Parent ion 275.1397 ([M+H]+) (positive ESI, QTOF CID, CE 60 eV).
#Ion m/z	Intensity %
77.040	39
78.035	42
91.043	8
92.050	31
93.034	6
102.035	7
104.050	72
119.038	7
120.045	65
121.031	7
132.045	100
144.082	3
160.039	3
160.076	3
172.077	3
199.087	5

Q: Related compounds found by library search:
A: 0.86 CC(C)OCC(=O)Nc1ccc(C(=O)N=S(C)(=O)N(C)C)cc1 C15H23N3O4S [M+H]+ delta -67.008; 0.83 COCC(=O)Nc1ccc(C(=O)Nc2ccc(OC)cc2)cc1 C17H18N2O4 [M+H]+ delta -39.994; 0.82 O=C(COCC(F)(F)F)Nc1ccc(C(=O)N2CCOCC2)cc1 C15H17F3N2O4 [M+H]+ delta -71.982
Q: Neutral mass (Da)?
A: 274.1317
Q: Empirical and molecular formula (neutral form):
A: C15H18N2O3
Q: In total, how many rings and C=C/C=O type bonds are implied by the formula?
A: 8
Q: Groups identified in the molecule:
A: amide, methoxy, benzene ring
Q: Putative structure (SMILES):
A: COCC(=O)Nc1ccc(-c2ncc(C(C)C)o2)cc1
Q: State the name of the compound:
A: 2-methoxy-N-{4-[5-(propan-2-yl)-1,3-oxazol-2-yl]phenyl}acetamide
